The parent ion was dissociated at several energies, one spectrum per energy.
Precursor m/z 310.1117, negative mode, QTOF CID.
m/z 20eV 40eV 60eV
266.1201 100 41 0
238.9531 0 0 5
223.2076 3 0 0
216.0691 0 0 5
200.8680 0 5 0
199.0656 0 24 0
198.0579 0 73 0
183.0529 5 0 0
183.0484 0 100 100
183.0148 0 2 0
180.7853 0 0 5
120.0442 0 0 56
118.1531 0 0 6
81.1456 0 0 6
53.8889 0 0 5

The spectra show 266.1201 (C14H20NO2S-) as the strongest signal at low energy, with 183.0484 (C9H11O2S-) taking its place at high energy.
1. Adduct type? [M-H]-
2. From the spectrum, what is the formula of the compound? C15H21NO4S
3. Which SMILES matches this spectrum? CC(C)c1ccc(S(=O)(=O)N2CCCC2CC(=O)O)cc1
